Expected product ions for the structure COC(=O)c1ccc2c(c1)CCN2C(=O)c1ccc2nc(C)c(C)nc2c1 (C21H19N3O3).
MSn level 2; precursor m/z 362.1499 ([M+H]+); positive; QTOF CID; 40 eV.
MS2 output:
Major | 158.084 [C10H10N2+] 185.072 [C11H9N2O+]
Moderate | 157.077 [C10H9N2+] 330.124 [C20H16N3O2+] 362.150 [C21H20N3O3+]
Minor | 187.089 [C11H11N2O+]
